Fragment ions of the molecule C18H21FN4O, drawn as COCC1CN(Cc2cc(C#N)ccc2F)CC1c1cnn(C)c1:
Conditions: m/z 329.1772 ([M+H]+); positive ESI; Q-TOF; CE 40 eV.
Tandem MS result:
85.065  3 = C5H9O+, 94.065  3 = C6H8N+, 95.061  7 = C5H7N2+, 107.029  2 = C7H4F+, 121.077  5 = C7H9N2+
133.077  2 = C8H9N2+, 134.040  100 = C8H5FN+, 135.092  12 = C8H11N2+, 163.067  15 = C9H8FN2+, 167.118  8 = C9H15N2O+
CCS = 182.4
